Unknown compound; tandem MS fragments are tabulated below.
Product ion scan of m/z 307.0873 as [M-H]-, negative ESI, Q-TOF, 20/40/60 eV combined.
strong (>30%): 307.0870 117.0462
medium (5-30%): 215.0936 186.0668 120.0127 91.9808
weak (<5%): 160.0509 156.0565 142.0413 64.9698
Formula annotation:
C13H16N4O3S
Can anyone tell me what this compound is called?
N-[2-(1,1-dioxo-1lambda6,2-thiazolidin-2-yl)ethyl]-1H-indazole-3-carboxamide
2D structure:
n1[nH]c2ccccc2c1C(=O)NCCN1CCCS1(=O)=O
